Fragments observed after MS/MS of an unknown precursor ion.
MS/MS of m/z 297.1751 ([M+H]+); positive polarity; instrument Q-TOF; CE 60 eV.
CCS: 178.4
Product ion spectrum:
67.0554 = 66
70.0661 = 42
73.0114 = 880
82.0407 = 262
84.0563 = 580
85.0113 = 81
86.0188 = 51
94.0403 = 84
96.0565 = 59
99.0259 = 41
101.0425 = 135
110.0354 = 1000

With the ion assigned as [M+H]+, the free molecule has mass 297.1751 - 1.0073 = 296.1678.
Mass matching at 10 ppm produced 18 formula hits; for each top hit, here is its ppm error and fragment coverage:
C14H24N4OS +2.5 ppm, 100%
C12H29N2O2PS -3.1 ppm, 100%
C13H29ClN2OS -3.7 ppm, 84%
Result: C14H24N4OS (+2.5 ppm, RDBE 5). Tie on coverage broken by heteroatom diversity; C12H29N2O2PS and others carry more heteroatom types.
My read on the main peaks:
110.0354 C4H4N3O+, loss of C10H21NS
101.0425 C5H9S+, loss of C9H16N4O
94.0403 C4H4N3+, loss of C10H21NOS
85.0113 C4H5S+, loss of C10H20N4O
84.0563 C3H6N3+, loss of C11H19NOS
82.0407 C3H4N3+, loss of C11H21NOS
73.0114 C3H5S+, loss of C11H20N4O
Substructure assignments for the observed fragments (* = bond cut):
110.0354 *C(=O)Nc1ccn(*)n1
101.0425 *CC1(SC)CC1
94.0403 *Cn1ccc(N*)n1
85.0113 *C1(SC)CC1
Correct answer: CSC1(CNC(=O)Nc2ccn(CCC(C)C)n2)CC1 with formula C14H24N4OS
